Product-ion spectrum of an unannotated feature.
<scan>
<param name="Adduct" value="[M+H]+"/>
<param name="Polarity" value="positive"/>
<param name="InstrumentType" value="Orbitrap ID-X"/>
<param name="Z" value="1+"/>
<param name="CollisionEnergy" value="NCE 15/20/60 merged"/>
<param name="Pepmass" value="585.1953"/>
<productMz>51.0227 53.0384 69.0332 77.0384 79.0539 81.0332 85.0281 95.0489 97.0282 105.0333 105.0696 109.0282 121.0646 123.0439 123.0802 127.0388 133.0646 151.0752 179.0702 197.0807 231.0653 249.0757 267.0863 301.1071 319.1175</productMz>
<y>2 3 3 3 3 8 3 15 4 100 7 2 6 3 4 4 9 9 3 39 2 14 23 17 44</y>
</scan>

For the [M+H]+ case the neutral comes to 585.1953 - 1.0073 = 584.1880 Da.
5 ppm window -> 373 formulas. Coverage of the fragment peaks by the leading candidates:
C27H24N10O6 0.0 ppm, 100%
C31H33FO8S 0.0 ppm, 100%
C30H32O12 -2.3 ppm, 100%
Equal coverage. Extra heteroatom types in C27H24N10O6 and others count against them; C30H32O12 stands (-2.3 ppm, RDBE 15).
Interpreting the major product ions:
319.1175 C17H19O6+, loss of C13H14O6
301.1071 C17H17O5+, loss of C13H16O7
267.0863 C13H15O6+, loss of C17H18O6
249.0757 C13H13O5+, loss of C17H20O7
197.0807 C10H13O4+, loss of C20H20O8
105.0333 C7H5O+, loss of C23H28O11; benzoyl
95.0489 C6H7O+, loss of C24H26O11
Likely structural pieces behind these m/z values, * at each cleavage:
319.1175 *OC12CC3C(O)CC1(C)OC(=O)C32COC(=O)c1ccccc1
301.1071 *C12CC3C(O)CC1(C)OC(=O)C32COC(=O)c1ccccc1
267.0863 *C1OC(COC(=O)c2ccccc2)C(O)C(O)C1O
Natural-product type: Terpenoids > Monoterpenoids > Pinane monoterpenoids
Taxonomic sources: Paeonia lactiflora, Paeonia veitchii, Paeonia delavayi
Annotated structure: Benzoylalbiflorin (C30H32O12), c1cccc(C(=O)OCC23C(=O)OC4(C)CC(O)C2CC43OC2OC(COC(=O)c3ccccc3)C(O)C(O)C2O)c1
